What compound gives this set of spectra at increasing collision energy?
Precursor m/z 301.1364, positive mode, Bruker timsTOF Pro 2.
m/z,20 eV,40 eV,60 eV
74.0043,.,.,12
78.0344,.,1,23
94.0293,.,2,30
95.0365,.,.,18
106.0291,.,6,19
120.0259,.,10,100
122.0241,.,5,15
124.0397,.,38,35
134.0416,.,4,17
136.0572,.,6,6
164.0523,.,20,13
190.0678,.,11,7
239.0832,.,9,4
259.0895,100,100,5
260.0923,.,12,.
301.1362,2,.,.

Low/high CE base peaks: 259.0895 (C11H13F2N2O3+) / 120.0259 (C4H4F2NO+).
1. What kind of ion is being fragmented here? [M+H]+
2. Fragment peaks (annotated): 259.0895 C11H13F2N2O3+; 164.0523 C6H8F2NO2+; 134.0416 C5H6F2NO+; 124.0397 C6H6NO2+; 122.0241 C6H4NO2+; 120.0259 C4H4F2NO+; 106.0291 C6H4NO+; 95.0365 C5H5NO+
3. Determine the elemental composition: C14H18F2N2O3
4. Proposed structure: CC(C)Oc1ccc(C(=O)N2CCOCC(F)(F)C2)cn1
